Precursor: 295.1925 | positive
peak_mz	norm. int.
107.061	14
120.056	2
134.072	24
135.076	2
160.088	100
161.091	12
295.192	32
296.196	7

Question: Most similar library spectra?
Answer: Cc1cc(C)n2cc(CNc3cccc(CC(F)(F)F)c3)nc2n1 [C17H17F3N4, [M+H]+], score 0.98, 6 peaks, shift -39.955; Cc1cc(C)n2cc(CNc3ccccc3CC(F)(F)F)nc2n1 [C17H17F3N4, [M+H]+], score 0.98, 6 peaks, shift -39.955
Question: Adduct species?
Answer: [M+H]+
Question: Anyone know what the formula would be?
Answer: C18H22N4
Question: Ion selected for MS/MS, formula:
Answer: C18H23N4+
Question: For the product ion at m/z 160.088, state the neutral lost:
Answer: C9H13N
Question: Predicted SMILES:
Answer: CCc1cccc(C)c1NCc1cn2c(C)cc(C)nc2n1
Question: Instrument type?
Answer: Bruker timsTOF Pro 2
Question: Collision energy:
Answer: 20/40/60 eV combined
Question: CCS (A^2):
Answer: 172.6
